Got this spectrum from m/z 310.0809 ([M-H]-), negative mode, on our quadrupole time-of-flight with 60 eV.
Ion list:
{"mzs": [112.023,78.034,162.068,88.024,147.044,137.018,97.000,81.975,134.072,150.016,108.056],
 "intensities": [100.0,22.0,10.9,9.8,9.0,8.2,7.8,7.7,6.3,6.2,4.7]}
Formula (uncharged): C12H17N5OS2
Structure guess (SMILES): c1(CN(C)C(=O)Nc2nnc(CC)s2)ncc(CC)s1
Can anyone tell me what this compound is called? 1-(5-ethyl-1,3,4-thiadiazol-2-yl)-3-[(5-ethyl-1,3-thiazol-2-yl)methyl]-3-methylurea
